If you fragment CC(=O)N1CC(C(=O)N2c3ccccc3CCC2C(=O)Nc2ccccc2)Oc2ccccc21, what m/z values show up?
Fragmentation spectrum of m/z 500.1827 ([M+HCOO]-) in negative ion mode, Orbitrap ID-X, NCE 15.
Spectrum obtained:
strong (>30%): 251.1193 [C16H15N2O-]
medium (5-30%): 150.0563 [C8H8NO2-] 454.1774 [C27H24N3O4-]
